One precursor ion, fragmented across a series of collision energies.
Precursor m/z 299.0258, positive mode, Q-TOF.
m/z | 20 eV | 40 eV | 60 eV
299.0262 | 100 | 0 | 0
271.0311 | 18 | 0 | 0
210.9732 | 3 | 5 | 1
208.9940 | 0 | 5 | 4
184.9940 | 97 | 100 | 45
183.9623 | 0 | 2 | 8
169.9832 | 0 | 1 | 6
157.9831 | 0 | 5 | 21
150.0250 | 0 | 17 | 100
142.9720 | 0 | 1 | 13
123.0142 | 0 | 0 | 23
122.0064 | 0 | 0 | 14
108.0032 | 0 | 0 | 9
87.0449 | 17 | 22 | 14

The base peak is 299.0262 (C12H12ClN2O3S+) when the collision energy is low and 150.0250 (C7H6N2S+) when it is high.
Question: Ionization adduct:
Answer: [M+H]+
Question: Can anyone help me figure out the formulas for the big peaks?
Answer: 271.0311 C11H12ClN2O2S+; 184.9940 C7H6ClN2S+; 150.0250 C7H6N2S+; 87.0449 C4H7O2+
Question: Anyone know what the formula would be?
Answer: C12H11ClN2O3S
Question: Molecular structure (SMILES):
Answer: O=C(Nc1nc2cc(Cl)ccc2s1)C1COCCO1
